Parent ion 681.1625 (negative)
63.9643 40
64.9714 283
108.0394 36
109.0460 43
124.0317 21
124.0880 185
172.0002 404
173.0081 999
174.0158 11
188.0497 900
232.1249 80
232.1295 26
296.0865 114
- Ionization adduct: [2M-H]-
- Monoisotopic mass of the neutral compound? 341.0846
- Candidate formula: C14H16FN3O4S
- Give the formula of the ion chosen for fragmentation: C28H31F2N6O8S2-
- Fragment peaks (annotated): 188.0497 C6H10N3O2S-; 173.0081 C7H6FO2S-; 64.9714 HO2S-
- SMILES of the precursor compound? CCN(c1cnn(C)c1)S(=O)(=O)c1cc(F)c(C)c(C(=O)O)c1
- Instrument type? Bruker timsTOF Pro 2
- Energy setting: 60 eV
- Collision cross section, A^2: 236.1
